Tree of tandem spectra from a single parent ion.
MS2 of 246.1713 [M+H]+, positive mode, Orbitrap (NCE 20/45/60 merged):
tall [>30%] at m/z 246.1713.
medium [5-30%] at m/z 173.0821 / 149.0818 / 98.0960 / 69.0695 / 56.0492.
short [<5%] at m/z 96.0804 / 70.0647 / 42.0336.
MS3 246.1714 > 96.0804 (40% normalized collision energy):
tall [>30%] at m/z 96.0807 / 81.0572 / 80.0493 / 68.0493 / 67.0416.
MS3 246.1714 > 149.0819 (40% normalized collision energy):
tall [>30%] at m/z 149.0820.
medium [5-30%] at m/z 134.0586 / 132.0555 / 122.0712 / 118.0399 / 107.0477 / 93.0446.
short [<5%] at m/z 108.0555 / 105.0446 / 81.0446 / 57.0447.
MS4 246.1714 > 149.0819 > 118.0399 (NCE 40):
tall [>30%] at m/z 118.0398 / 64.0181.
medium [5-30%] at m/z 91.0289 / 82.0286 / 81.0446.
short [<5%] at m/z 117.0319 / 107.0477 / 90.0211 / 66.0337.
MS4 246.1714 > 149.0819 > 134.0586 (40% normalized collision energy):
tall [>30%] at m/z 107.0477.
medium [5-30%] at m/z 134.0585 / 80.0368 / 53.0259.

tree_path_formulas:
C13H20N5+ -(C7H10N4)-> C6H10N+
C13H20N5+ -(C6H11N)-> C7H9N4+ -(CH5N)-> C6H4N3+
C13H20N5+ -(C6H11N)-> C7H9N4+ -(CH3)-> C6H6N4+
FORMULA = C13H19N5
SMILES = CC1CCNCC1N(C)c1ncnc2[nH]ccc12
